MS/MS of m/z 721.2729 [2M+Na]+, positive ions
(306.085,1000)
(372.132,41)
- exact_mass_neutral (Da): 349.1426
- Anyone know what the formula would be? C20H19N3O3
- Fragment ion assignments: 372.132 C20H19N3NaO3+, 306.085 C15H13N3NaO3+
- Annotated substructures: amide, imide, benzene ring, indole
- What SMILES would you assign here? Cc1cc2cc(NC(=O)CN3C(=O)C4C5C=CC(C5)C4C3=O)ccc2[nH]1
- MS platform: Bruker timsTOF Pro 2
- Collision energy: 60 eV
- Collision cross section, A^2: 258.2
